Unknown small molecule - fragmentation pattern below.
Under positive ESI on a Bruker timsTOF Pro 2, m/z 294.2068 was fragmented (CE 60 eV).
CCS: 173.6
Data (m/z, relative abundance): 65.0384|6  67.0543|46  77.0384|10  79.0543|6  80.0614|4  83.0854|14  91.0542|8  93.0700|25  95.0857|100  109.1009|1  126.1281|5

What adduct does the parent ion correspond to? [M+H]+. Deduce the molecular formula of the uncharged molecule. C17H27NO3. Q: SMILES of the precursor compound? OC(=O)C(CC1CCCCC1)NC(=O)C1CCC2CC2C1. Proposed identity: 2-({bicyclo[4.1.0]heptan-3-yl}formamido)-3-cyclohexylpropanoic acid.
